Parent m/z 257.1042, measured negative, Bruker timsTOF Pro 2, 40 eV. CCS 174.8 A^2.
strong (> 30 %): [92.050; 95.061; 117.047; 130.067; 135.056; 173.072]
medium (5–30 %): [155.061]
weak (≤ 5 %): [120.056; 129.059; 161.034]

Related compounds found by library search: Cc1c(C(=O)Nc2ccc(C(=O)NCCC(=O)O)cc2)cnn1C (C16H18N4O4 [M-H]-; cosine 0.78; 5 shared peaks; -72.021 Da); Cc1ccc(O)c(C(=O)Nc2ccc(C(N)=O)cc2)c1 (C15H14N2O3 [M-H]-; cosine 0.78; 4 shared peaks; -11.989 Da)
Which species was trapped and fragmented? [M-H]-
Possible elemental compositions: C13H14N4O2 (-0.8 ppm), C8H15ClN8 (+2.5 ppm), C13H19FO2S (+9.7 ppm); 19 CHNOPSFCl formulas within 10 ppm
Assigned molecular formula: C13H14N4O2
Major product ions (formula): 161.034 C8H5N2O2-, 135.056 C7H7N2O-, 117.047 C7H5N2-, 95.061 C5H7N2-, 92.050 C6H6N-
Exam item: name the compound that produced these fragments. N-(4-carbamoylphenyl)-4,5-dimethyl-1H-pyrazole-3-carboxamide
Give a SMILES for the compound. Cc1[nH]nc(C(=O)Nc2ccc(C(N)=O)cc2)c1C
